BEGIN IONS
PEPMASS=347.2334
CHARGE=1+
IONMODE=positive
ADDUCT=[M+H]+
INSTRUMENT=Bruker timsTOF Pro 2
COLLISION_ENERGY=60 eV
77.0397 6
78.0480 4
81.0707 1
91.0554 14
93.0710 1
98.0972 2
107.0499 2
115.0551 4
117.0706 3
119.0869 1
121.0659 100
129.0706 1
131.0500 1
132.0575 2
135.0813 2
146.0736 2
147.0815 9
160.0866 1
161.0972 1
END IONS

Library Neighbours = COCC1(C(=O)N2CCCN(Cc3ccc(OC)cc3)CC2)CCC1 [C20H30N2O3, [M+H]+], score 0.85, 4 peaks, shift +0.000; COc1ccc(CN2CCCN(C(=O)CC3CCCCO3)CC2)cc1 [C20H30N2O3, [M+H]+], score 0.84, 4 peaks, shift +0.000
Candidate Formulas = C20H30N2O3 (+1.4 ppm), C13H27FN8O2 (+5.8 ppm), C20H30F4 (-6.5 ppm), C17H34N2O3S (-8.3 ppm); 19 CHNOPSFCl formulas within 10 ppm
Formula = C20H30N2O3
Fragments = 147.0815 C10H11O+, 121.0659 C8H9O+, 91.0554 C7H7+
Name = N-{2-[2-(4-methoxyphenyl)azepan-1-yl]-2-oxoethyl}-2,2-dimethylpropanamide
Smiles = COc1ccc(C2CCCCCN2C(=O)CNC(=O)C(C)(C)C)cc1
